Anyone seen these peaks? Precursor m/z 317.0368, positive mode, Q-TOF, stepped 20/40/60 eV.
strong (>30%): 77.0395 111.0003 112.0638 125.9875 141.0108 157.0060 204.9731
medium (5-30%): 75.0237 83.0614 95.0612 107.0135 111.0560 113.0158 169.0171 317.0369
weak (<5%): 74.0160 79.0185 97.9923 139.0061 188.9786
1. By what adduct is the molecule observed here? [M+H]+
2. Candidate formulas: C12H13ClN2O4S (+3.4 ppm), C11H2F2N8O2 (+8.4 ppm), C16H5ClN6 (+9.8 ppm), C11H10F2N4OS2 (+9.9 ppm); 93 CHNOPSFCl formulas within 10 ppm
3. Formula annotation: C12H13ClN2O4S
4. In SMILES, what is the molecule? COc1ccc(S(=O)(=O)NCCc2cnoc2)cc1Cl
5. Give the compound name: 3-chloro-4-methoxy-N-[2-(1,2-oxazol-4-yl)ethyl]benzene-1-sulfonamide
